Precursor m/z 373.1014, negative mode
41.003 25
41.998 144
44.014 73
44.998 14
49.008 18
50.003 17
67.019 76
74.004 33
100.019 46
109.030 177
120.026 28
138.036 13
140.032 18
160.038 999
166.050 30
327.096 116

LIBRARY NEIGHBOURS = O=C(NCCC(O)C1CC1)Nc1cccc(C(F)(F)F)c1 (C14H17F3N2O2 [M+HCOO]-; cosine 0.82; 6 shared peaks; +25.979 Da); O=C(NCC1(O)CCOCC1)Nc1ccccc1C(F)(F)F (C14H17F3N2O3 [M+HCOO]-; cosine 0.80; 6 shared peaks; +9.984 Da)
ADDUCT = [M+HCOO]-
FORMULA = C15H15F3N2O3
FRAGMENTS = 327.096 C15H14F3N2O3-, 160.038 C7H5F3N-, 109.030 C6H5O2-, 67.019 C4H3O-, 41.998 CNO-
DIAGNOSTIC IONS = 41.998 = cyanate
SMILES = c1cc(NC(=O)NCCC(O)c2ccco2)ccc1C(F)(F)F
INSTRUMENT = Orbitrap ID-X, MSn scans merged into one pseudo-MS2
COLLISION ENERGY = stepped or merged NCE 15/20/40/60
